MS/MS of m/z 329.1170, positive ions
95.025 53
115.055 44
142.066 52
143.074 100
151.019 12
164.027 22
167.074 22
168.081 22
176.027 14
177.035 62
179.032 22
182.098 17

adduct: [M+H]+
formula: C17H17ClN4O
groups: amide; benzene ring; indole; pyrazole; aryl chloride
smiles: O=C(NCCc1c[nH]c2ccc(Cl)cc12)c1ccnn1C1CC1
instrument: Bruker timsTOF Pro 2
collision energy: 60 eV
ccs: 171.3
